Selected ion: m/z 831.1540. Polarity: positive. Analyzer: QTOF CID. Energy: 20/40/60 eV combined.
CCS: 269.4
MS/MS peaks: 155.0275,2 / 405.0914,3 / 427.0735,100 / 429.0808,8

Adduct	[2M+Na]+
Neutral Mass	404.0831
Precursor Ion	C44H32N4NaO8S2+
Formula	C22H16N2O4S
Rdbe	16
Groups	lactam; phenol; benzene ring; thiazole
Smiles	Cc1nc(N2C(=O)c3oc4ccccc4c(=O)c3C2c2cccc(O)c2)sc1C
Name	2-(4,5-dimethyl-1,3-thiazol-2-yl)-1-(3-hydroxyphenyl)-1H,2H,3H,9H-chromeno[2,3-c]pyrrole-3,9-dione
